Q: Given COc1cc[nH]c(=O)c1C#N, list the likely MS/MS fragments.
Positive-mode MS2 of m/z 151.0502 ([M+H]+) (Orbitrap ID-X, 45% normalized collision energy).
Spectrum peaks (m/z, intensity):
>30% | 151.0501 [C7H7N2O2+] / 82.0284 [C4H4NO+] / 70.0284 / 124.0391 [C6H6NO2+]
5-30% | 55.0176 / 94.0284 [C5H4NO+] / 66.0335 [C4H4N+] / 64.0179 [C4H2N+]
